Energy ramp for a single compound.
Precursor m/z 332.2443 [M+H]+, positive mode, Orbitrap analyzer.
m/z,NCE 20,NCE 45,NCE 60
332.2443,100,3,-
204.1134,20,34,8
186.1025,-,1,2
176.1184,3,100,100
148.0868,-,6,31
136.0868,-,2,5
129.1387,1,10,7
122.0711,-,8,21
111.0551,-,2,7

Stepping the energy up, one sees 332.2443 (C18H30N5O+) lose its lead to 176.1184 (C10H14N3+).
Formula	C18H29N5O
Smiles	CCCN1CCN(C(=O)C2CCCN(c3nccc(C)n3)C2)CC1
Name	4-METHYL-2-[3-(4-PROPYLPIPERAZINE-1-CARBONYL)PIPERIDIN-1-YL]PYRIMIDINE
